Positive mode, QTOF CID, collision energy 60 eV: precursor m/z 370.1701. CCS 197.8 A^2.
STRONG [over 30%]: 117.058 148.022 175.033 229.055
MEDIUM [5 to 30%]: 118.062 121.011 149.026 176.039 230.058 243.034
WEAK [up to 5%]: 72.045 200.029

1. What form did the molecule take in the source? [M+H]+
2. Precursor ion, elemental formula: C19H24N5OS+
3. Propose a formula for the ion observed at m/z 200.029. C10H6N3S+
4. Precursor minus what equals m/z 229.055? C8H15NO
5. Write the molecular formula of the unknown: C19H23N5OS
6. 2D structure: CN(C)C(=O)C1(CNc2nn3cc(-c4ccccc4)nc3s2)CCCC1
